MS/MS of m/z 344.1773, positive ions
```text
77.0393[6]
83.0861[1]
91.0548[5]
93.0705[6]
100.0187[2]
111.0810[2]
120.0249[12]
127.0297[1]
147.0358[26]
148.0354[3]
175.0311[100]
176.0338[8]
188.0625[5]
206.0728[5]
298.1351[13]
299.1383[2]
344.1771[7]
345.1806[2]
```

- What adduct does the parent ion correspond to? [M+H]+
- Candidate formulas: C10H24F2N7O2P (+0.9 ppm), C19H22FN3O2 (+1.2 ppm), C11H29N5O3S2 (-3.4 ppm), C14H31ClNO4P (+6.1 ppm); 41 CHNOPSFCl formulas within 10 ppm
- Which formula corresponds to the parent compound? C19H22FN3O2
- Interpreted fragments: 298.1351 C17H17FN3O+, 188.0625 C10H7FN3+, 175.0311 C9H4FN2O+, 147.0358 C8H4FN2+, 91.0548 C7H7+
- Proposed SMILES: CCOC1CC(N(C)C(=O)c2cc3nccnc3cc2F)C12CCC2
- Instrument: Bruker timsTOF Pro 2
- Energy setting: 20/40/60 eV combined
- CCS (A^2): 181.5
